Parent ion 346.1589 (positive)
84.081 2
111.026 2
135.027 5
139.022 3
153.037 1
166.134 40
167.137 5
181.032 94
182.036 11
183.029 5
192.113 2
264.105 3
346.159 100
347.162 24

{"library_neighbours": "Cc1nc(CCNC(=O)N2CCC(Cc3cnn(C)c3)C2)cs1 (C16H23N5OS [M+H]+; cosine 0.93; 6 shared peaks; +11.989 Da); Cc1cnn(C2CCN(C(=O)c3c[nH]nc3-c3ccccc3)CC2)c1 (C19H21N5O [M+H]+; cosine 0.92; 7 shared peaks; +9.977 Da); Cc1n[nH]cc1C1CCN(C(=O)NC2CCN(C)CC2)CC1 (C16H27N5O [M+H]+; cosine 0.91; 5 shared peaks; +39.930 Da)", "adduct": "[M+H]+", "candidate_formulas": "C9H25FN7O2PS (+1.2 ppm), C18H23N3O2S (+1.5 ppm), C23H20FNO (-3.7 ppm), C11H23F3N5O2P (-7.3 ppm); 58 CHNOPSFCl formulas within 10 ppm", "formula": "C18H23N3O2S", "precursor_ion": "C18H24N3O2S+", "smiles": "Cc1cnn(C2CCCN(C(=O)CC3OCCc4ccsc43)C2)c1", "name": "1-[3-(4-methyl-1H-pyrazol-1-yl)piperidin-1-yl]-2-{4H,5H,7H-thieno[2,3-c]pyran-7-yl}ethan-1-one", "instrument": "Bruker timsTOF Pro 2", "collision_energy": "20 eV", "ccs": "170.6"}
